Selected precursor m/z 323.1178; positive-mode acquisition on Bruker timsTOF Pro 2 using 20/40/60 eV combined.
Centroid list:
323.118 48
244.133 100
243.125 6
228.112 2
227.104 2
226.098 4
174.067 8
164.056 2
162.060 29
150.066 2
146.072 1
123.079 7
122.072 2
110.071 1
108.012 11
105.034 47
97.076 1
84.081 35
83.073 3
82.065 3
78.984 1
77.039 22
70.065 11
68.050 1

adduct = [M+H]+
formula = C14H18N4O3S
name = N-{[(2R)-1-methanesulfonylpyrrolidin-2-yl]methyl}-5-phenyl-1,2,4-oxadiazol-3-amine
smiles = CS(=O)(=O)N1CCCC1CNc1noc(-c2ccccc2)n1
